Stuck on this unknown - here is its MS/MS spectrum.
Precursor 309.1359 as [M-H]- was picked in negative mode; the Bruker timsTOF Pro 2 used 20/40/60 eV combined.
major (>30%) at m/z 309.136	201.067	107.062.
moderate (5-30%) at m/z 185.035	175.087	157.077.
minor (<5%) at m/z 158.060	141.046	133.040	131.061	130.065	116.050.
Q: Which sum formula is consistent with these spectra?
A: C17H18N4O2
Q: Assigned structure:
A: c1nccc(NC(=O)C2CC2C(=O)Nc2ccncc2C)c1C
